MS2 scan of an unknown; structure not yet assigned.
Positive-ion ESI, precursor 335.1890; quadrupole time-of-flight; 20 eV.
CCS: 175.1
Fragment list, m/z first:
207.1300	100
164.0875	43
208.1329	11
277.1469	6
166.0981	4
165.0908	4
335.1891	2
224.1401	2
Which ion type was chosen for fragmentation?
[M+H]+
Monoisotopic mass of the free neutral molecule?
334.1805
What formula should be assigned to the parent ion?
C17H24FN4O2+
Label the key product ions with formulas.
277.1469 C14H18FN4O+; 207.1300 C12H16FN2+; 164.0875 C10H11FN+
Which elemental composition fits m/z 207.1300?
C12H16FN2+
What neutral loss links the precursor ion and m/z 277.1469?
C3H6O
Formula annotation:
C17H23FN4O2
RDBE:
8
Functional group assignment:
methoxy, tertiary amine, aniline nitrogen, benzene ring, piperidine, aryl fluoride
Best-matching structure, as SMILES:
COC(C)c1noc(CN2CCC(Nc3ccc(F)cc3)CC2)n1
